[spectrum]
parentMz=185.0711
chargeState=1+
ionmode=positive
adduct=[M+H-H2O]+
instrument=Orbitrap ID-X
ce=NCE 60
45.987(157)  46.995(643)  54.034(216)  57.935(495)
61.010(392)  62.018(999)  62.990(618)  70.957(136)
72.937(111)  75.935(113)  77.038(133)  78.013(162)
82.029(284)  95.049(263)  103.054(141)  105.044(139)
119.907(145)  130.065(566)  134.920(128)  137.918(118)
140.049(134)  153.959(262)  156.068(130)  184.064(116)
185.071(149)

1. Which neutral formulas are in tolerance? C11H10N2O2 (+0.8 ppm), C6H13F3N2S (-3.8 ppm), C8H14ClF3 (+3.8 ppm), C8H11FN2O3 (-4.9 ppm)
2. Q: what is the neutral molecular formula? C11H10N2O2
3. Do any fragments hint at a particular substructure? 77.038 = phenyl
4. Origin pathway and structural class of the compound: Alkaloids / Anthranilic acid alkaloids / Quinazoline alkaloids
5. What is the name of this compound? Vasicinone
6. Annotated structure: O=c1c2ccccc2nc2n1CCC2O
7. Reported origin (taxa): Justicia adhatoda, Peganum harmala, Peganum nigellastrum, Nitraria sibirica and others
